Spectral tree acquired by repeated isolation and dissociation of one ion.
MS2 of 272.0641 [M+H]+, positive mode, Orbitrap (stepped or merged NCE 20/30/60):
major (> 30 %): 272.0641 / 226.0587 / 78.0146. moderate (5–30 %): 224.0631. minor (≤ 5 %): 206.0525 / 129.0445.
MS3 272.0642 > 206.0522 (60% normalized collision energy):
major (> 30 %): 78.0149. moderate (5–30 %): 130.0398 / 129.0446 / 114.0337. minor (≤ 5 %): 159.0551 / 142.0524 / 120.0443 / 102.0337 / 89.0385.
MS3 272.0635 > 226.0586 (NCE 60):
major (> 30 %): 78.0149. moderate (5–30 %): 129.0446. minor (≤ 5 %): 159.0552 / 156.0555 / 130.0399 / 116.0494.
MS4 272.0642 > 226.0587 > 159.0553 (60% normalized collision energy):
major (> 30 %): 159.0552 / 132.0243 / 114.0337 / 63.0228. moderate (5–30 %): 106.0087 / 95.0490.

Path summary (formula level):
C11H9F3N3O2+ -(CH3FO2)-> C10H6F2N3+
C11H9F3N3O2+ -(CH2O2)-> C10H7F3N3+
1. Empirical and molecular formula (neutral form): C11H8F3N3O2
2. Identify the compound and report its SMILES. O=C(O)CNc1nc(C(F)(F)F)nc2ccccc12
3. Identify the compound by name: 2-{[2-(trifluoromethyl)quinazolin-4-yl]amino}acetic acid
